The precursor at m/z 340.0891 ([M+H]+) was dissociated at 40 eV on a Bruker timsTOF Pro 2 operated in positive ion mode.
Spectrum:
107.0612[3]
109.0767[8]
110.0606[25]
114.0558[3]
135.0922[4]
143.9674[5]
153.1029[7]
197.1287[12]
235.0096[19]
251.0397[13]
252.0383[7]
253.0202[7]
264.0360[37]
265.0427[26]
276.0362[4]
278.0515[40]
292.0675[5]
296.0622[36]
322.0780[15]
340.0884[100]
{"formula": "C15H18ClN3O2S", "smiles": "c12nc(-c3ccc(Cl)s3)nc(N(CCO)CCO)c1CCC2"}
